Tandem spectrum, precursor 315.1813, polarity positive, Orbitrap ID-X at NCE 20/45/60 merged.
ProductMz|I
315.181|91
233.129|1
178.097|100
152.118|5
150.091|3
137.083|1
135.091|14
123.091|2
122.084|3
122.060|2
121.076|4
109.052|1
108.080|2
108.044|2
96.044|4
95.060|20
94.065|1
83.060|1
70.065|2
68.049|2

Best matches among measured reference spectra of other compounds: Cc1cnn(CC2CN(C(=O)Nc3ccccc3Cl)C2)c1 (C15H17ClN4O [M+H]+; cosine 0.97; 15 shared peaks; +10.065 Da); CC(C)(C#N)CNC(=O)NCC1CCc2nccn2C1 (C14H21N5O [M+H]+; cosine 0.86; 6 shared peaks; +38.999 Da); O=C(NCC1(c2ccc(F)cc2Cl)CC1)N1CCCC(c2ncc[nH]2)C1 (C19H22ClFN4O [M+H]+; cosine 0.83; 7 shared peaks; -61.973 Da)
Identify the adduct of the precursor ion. [M+H]+
What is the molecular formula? C17H22N4O2
Fragment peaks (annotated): 178.097 C9H12N3O+, 152.118 C8H14N3+, 135.091 C8H11N2+, 121.076 C7H9N2+, 96.044 C5H6NO+, 95.060 C5H7N2+
What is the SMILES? CCOc1ccc(NC(=O)N2CC(Cn3cc(C)cn3)C2)cc1
